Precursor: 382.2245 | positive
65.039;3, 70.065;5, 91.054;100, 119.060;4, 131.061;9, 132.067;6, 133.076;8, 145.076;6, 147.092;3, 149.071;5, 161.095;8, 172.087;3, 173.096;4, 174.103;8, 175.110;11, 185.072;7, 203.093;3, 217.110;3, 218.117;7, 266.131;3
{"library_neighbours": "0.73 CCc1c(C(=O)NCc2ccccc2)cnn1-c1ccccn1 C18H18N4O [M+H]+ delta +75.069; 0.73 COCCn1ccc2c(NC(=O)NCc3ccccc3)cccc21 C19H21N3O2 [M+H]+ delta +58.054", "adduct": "[M+H]+", "candidate_formulas": "C21H27N5O2 (+2.0 ppm), C15H29F2N5O4 (-4.0 ppm), C20H31NO6 (+5.5 ppm), C18H28F5N3 (-8.2 ppm); 36 CHNOPSFCl formulas within 10 ppm", "formula": "C21H27N5O2", "fragments": "185.072 C11H9N2O+; 174.103 C10H12N3+; 149.071 C8H9N2O+; 145.076 C9H9N2+; 133.076 C8H9N2+; 132.067 C8H8N2+; 131.061 C8H7N2+; 91.054 C7H7+", "rdbe": "11", "name": "N-benzyl-4-{4-[(dimethylcarbamoyl)methyl]piperazin-1-yl}pyridine-2-carboxamide", "smiles": "CN(C)C(=O)CN1CCN(c2ccnc(C(=O)NCc3ccccc3)c2)CC1", "instrument": "Bruker timsTOF Pro 2", "collision_energy": "60 eV", "ccs": "203.4"}
